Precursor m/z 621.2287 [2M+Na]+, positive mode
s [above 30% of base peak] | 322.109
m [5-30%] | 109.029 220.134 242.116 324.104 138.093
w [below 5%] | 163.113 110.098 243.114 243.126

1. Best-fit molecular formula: C14H21NO4S
2. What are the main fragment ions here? 322.109 C14H21NNaO4S+, 242.116 C13H17NNaO2+, 220.134 C13H18NO2+, 138.093 C8H12NO+, 109.029 C6H5O2+
3. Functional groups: amide, sulfone, furan
4. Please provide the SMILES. Cc1ccc(C(=O)N(C)C2CCCCC2S(C)(=O)=O)o1
5. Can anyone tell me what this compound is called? N-(2-methanesulfonylcyclohexyl)-N,5-dimethylfuran-2-carboxamide
6. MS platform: Bruker timsTOF Pro 2
7. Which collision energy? 60 eV
8. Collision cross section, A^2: 238.9
